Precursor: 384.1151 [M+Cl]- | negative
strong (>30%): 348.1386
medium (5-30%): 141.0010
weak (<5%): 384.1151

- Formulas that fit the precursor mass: C17H23N3O3S (-0.9 ppm), C11H22F3N3O6 (-1.1 ppm), C15H17F2N7O (-1.6 ppm), C13H26ClF2NO5 (-3.0 ppm), C18H24NO4P (+4.0 ppm); 32 CHNOPSFCl formulas within 5 ppm
- Give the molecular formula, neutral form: C17H23N3O3S
- Fragment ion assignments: 348.1386 C17H22N3O3S-, 141.0010 C6H5O2S-
- Neutral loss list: ClH (hydrogen chloride) to 348.1386
- Can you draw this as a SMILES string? Cc1cc(NC(=O)CCCS(=O)(=O)c2ccccc2)n(C(C)C)n1
- MS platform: Orbitrap ID-X
- Collision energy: NCE 15
